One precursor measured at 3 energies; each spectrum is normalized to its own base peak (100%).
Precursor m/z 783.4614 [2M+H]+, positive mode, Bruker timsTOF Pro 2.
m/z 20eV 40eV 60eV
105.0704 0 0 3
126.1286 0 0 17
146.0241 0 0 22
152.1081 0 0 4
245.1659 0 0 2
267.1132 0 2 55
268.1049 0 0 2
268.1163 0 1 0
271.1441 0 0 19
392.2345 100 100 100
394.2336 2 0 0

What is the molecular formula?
C24H29N3O2
Deduced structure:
O=C(NCCc1ccccc1)c1ccc(NC(=O)N2CCC(C3CCC3)C2)cc1
Any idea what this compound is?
3-cyclobutyl-N-{4-[(2-phenylethyl)carbamoyl]phenyl}pyrrolidine-1-carboxamide
